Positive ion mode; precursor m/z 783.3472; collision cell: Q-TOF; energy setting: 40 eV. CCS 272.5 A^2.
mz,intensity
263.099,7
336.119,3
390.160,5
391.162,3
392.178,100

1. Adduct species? [2M+H]+
2. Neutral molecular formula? C20H23F2N3O3
3. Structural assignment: CC(C)(C)n1cc(C(=O)N2CCC(C(=O)O)CC2)c(-c2ccc(F)cc2F)n1
4. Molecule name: 1-[1-tert-butyl-3-(2,4-difluorophenyl)-1H-pyrazole-4-carbonyl]piperidine-4-carboxylic acid
